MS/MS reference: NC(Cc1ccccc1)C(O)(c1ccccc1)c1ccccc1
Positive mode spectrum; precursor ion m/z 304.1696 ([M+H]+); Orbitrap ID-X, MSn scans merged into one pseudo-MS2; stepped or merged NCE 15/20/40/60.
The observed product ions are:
ms2 = [(65.0385,6),(91.0542,28),(104.0494,3),(106.0651,3),(116.0494,2),(117.0572,2),(118.0651,2),(152.0620,5),(165.0699,7),(167.0855,11),(176.0620,5),(177.0699,3),(180.0809,2),(191.0856,3),(193.0886,9),(194.0965,48),(195.1043,70),(286.1592,100)]
